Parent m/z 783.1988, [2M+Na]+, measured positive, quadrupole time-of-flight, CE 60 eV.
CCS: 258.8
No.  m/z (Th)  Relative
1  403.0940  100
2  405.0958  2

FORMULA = C17H20N2O6S
